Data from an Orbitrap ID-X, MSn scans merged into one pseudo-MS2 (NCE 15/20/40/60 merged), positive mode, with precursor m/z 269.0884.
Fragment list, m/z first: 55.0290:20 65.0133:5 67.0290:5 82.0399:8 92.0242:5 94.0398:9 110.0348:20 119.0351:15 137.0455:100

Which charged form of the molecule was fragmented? [M+H]+
Neutral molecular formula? C10H12N4O5
Elucidated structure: O=c1nc[nH]c2c1ncn2C1OC(CO)C(O)C1O
What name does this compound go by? inosine
